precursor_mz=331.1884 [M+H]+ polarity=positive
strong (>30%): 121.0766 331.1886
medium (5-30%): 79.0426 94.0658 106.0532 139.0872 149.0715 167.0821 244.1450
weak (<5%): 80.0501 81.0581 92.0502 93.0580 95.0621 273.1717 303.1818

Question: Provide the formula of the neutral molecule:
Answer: C16H22N6O2
Question: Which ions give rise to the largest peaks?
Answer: 244.1450 C14H18N3O+; 149.0715 C8H9N2O+; 121.0766 C7H9N2+; 106.0532 C6H6N2+; 94.0658 C6H8N+
Question: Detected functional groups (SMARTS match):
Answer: amide, alcohol, pyridine, piperidine
Question: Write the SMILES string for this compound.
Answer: CN(C)c1ccnc(C(=O)N2CCCC(O)(Cn3ccnn3)C2)c1
Question: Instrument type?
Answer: Bruker timsTOF Pro 2
Question: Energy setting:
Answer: 20/40/60 eV combined
Question: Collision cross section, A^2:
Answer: 174.3
